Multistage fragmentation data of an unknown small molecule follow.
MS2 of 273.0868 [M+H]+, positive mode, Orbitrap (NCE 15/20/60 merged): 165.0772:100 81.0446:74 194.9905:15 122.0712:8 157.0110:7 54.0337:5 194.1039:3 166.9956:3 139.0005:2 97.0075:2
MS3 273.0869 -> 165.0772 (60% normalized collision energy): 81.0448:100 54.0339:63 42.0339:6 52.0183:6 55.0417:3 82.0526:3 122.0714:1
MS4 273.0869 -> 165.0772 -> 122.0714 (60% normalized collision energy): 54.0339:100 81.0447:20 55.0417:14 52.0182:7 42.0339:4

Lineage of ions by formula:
C9H14ClN6O2+ -(C2H5ClN2O)-> C7H9N4O+ -(CHNO)-> C6H8N3+
Neutral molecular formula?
C9H13ClN6O2
Chemical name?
Nimustine
Suggested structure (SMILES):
Cc1ncc(CNC(=O)N(CCCl)N=O)c(N)n1
